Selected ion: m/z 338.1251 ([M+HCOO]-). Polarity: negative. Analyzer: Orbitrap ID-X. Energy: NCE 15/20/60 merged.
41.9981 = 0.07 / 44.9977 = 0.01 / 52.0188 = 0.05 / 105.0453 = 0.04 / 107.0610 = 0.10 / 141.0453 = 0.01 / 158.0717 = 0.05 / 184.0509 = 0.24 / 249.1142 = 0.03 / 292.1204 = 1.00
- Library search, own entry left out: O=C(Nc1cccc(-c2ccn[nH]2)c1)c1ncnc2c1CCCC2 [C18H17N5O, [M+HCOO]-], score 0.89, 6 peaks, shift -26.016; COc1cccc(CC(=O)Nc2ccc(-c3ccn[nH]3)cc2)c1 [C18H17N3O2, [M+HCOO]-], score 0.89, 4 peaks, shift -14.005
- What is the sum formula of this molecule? C16H15N5O
- Can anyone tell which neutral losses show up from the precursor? CH2O2 (formic acid from the adduct) to 292.1204
- Which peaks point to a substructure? 41.9981 = cyanate
- Unsaturation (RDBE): 12
- Substructure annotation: amide; benzene ring; pyrazole
- Annotation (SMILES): O=C(Nc1cccc(-c2ccn[nH]2)c1)c1n[nH]c2c1CCC2
